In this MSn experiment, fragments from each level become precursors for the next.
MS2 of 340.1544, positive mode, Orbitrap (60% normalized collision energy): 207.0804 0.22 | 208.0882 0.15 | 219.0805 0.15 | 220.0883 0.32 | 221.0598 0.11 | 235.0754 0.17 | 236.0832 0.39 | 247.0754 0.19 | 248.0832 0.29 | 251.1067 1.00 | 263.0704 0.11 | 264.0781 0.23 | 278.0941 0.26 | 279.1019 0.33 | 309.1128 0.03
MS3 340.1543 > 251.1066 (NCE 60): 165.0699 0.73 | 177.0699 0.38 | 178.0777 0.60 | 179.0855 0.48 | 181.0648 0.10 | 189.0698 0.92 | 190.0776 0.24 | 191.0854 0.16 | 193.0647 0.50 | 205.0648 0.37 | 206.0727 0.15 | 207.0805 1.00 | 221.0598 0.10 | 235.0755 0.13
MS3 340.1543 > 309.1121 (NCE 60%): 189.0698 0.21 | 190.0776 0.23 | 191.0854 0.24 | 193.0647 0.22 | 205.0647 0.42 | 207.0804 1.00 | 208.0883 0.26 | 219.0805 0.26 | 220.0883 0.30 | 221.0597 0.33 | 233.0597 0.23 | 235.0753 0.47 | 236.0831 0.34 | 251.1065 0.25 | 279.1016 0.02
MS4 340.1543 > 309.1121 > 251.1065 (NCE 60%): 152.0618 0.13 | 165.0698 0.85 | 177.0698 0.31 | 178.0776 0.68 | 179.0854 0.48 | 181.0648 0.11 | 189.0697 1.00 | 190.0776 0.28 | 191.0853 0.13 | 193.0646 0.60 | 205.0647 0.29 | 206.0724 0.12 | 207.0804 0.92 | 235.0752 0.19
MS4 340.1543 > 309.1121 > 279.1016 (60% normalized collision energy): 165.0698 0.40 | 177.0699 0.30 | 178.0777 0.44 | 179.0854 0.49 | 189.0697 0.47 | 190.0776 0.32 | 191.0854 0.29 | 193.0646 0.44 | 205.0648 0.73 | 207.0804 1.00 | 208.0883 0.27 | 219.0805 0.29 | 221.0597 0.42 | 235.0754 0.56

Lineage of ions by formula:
C20H22NO4+ -(C3H7NO2)-> C17H15O2+
C20H22NO4+ -(CH5N)-> C19H17O4+ -(C2H2O2)-> C17H15O2+
C20H22NO4+ -(CH5N)-> C19H17O4+ -(CH2O)-> C18H15O3+
Adduct	[M+H]+
Formula	C20H21NO4
Smiles	COc1cc2c(cc1OC)-c1c3c(cc4c1C(C2)N(C)CC4)OCO3
Name	L-dicentrine
Reported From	Stephania pierrei, Stephania abyssinica and 25 more
